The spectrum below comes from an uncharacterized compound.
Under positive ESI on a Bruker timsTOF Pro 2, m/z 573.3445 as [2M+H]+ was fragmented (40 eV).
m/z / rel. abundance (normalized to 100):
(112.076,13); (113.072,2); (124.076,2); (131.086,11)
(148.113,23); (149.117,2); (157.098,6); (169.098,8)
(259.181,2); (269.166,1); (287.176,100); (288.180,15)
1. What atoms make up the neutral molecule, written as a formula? C17H22N2O2
2. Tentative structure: c1ccccc1CC1CCN1C(=O)C1CCCCC(=O)N1
3. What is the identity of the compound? 7-(2-benzylazetidine-1-carbonyl)azepan-2-one
